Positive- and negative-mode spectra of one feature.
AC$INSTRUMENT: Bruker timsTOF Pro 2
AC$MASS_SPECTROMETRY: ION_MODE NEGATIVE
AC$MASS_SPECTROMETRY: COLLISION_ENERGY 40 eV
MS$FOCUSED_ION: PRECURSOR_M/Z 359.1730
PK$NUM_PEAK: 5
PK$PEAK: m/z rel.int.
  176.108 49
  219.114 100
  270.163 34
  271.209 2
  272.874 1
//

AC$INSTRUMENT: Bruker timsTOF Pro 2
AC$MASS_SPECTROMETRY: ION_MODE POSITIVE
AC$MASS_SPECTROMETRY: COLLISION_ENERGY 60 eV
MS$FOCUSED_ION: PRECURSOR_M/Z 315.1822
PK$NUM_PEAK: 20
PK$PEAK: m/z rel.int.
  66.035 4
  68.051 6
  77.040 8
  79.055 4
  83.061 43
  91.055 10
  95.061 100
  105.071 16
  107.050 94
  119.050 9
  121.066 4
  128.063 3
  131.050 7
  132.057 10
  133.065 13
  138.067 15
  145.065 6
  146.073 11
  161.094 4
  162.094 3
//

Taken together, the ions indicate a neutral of 314.1748 from 359.1730 as [M+HCOO]-, 314.1749 from 315.1822 as [M+H]+.
FORMULA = C17H22N4O2
FRAGMENTS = from the [M+HCOO]- precursor, 219.114 C12H15N2O2-, 176.108 C11H14NO-
SMILES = C1CC(c2ccc(O)cc2)CCN1C(=O)NCc1c[nH]nc1C
